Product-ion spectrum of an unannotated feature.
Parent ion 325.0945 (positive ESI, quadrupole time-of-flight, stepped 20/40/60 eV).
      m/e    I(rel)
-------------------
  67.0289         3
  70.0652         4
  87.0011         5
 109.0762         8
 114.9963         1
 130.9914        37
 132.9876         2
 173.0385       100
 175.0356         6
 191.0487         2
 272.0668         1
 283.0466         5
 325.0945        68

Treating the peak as [M+H]+ leaves a neutral of 325.0945 - 1.0073 = 324.0872 Da.
formula_candidates=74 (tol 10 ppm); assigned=C11H15F3N4O2S; error=+1.4 ppm; rdbe=5
Candidate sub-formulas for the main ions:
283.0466 C8H10F3N4O2S+, loss of propene (C3H6)
173.0385 C6H9N2O2S+, loss of C5H7F3N2
130.9914 C3H3N2O2S+, loss of C8H13F3N2
109.0762 C6H9N2+, loss of C5H7F3N2O2S
87.0011 C2H3N2S+, loss of C9H13F3N2O2
Q: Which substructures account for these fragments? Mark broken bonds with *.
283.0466 *n1cnc(S(=O)(=O)N(CCC#N)CC(F)(F)F)c1
173.0385 *S(=O)(=O)c1cn(C(C)C)cn1
109.0762 *c1cn(C(C)C)cn1
What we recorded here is N-(2-cyanoethyl)-1-(propan-2-yl)-N-(2,2,2-trifluoroethyl)-1H-imidazole-4-sulfonamide, with formula C11H15F3N4O2S and SMILES CC(C)n1cnc(S(=O)(=O)N(CCC#N)CC(F)(F)F)c1.
